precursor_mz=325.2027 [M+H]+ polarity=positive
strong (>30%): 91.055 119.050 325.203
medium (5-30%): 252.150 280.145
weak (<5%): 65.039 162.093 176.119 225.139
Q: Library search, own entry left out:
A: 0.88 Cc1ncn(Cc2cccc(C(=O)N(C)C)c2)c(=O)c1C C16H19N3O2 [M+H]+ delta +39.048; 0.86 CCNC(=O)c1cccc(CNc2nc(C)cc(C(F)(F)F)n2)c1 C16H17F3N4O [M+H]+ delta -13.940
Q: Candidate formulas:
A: C11H26ClFN8 (+0.4 ppm), C16H33FOS2 (-0.8 ppm), C19H24N4O (+1.3 ppm), C9H22F2N10O (+2.5 ppm), C14H24F4N4 (+5.3 ppm); 24 CHNOPSFCl formulas within 10 ppm
Q: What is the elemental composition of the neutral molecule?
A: C19H24N4O
Q: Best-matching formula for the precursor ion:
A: C19H25N4O+
Q: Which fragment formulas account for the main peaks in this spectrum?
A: 280.145 C17H18N3O+, 119.050 C8H7O+, 91.055 C7H7+
Q: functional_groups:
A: amide; benzene ring; pyrimidine
Q: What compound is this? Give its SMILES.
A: N(Cc1cccc(C(=O)N(C)C)c1)c1ncnc2c1CCCCC2
Q: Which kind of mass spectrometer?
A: Bruker timsTOF Pro 2
Q: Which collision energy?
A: 20/40/60 eV combined
Q: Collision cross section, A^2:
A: 182.9
